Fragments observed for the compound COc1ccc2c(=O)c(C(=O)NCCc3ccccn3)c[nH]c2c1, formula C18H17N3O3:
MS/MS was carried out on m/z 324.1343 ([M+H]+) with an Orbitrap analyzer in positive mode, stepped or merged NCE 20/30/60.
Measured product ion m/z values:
94.0649 4 C6H8N+
96.0442 2
106.0650 100 C7H8N+
123.0915 64 C7H11N2+
146.0599 6 C9H8NO+
158.0599 3 C10H8NO+
159.0314 2 C9H5NO2+
174.0551 5 C10H8NO2+
202.0500 10 C11H8NO3+
219.0767 19 C11H11N2O3+
324.1344 83 C18H18N3O3+
